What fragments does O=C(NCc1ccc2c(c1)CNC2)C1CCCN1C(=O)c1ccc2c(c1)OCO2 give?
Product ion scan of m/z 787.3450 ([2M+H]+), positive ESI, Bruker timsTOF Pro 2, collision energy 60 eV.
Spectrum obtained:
- m=132.081 h=3 <C9H10N+>
- m=149.023 h=100 <C8H5O3+>
- m=218.081 h=72 <C12H12NO3+>
- m=219.090 h=3
- m=246.076 h=48 <C13H12NO4+>
- m=394.174 h=2 <C22H24N3O4+>
